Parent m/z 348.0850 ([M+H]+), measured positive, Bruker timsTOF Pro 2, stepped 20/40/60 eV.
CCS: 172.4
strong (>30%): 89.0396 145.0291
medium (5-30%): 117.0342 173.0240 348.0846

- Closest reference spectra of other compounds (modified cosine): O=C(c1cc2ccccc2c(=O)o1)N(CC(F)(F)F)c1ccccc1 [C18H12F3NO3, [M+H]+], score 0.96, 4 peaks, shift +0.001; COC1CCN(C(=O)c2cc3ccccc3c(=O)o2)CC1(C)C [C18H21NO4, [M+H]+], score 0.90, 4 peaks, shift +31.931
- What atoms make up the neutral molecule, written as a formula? C18H12F3NO3
- Peak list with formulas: 173.0240 C10H5O3+
- SMILES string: c1ccc2cc(C(=O)N(CC(F)F)c3ccc(F)cc3)oc(=O)c2c1
- What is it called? N-(2,2-difluoroethyl)-N-(4-fluorophenyl)-1-oxo-1H-isochromene-3-carboxamide
